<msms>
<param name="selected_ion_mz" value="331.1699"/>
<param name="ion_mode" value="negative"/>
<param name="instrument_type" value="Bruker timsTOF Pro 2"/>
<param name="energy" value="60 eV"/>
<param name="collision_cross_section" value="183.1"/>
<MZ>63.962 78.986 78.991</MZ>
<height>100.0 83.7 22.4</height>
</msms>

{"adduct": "[M-H]-", "precursor_ion": "C15H27N2O4S-", "formula": "C15H28N2O4S", "rdbe": "3", "groups": "amide; sulfone", "smiles": "CC(C)NC(=O)CCCC(=O)NC1CCCC(S(C)(=O)=O)C1", "name": "N'-(3-methanesulfonylcyclohexyl)-N-(propan-2-yl)pentanediamide"}
